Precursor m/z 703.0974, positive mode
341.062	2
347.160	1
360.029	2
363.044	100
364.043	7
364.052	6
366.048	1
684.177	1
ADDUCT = [2M+Na]+
FORMULA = C14H16N2O4S2
INSTRUMENT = Bruker timsTOF Pro 2
COLLISION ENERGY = 20 eV
CCS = 236.6
